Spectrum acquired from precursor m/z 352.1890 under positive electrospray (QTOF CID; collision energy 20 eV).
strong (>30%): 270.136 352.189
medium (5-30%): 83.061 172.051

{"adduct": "[M+H]+", "candidate_formulas": "C18H21N7O (+2.7 ppm), C17H25N3O5 (+6.6 ppm), C15H25N7OS (-6.9 ppm); 38 CHNOPSFCl formulas within 10 ppm", "formula": "C18H21N7O", "precursor_ion": "C18H22N7O+", "fragments": "270.136 C14H16N5O+, 172.051 C9H6N3O+, 83.061 C4H7N2+", "smiles": "CN1CCN(C(=O)c2ccc(-c3ncn[nH]3)cc2)CC1c1nccn1C"}
